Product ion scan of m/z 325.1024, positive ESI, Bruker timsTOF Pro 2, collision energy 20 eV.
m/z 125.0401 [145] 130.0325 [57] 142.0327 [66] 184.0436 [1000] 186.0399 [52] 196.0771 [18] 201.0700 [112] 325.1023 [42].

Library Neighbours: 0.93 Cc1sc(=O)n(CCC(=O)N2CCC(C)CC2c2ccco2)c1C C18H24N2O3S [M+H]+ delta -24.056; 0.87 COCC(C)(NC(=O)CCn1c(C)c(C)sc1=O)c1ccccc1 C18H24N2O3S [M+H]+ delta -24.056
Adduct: [M+H]+
Neutral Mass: 324.0944
Formula: C15H17FN2O3S
Fragments: 130.0325 C5H8NOS+; 125.0401 C7H6FO+
Rdbe: 8
Smiles: Cc1sc(=O)n(CCC(=O)NCc2ccc(O)c(F)c2)c1C
